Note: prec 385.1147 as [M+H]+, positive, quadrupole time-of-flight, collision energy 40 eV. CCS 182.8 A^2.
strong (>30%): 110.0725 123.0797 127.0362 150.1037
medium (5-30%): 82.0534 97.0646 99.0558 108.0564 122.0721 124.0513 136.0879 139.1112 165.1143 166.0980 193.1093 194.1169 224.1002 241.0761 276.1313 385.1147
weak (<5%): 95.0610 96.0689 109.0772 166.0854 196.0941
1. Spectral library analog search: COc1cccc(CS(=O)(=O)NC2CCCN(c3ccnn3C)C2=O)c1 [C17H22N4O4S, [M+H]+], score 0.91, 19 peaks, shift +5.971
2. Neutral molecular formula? C16H18F2N4O3S
3. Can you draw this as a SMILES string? Cn1nccc1N1CCCC(NS(=O)(=O)Cc2c(F)cccc2F)C1=O
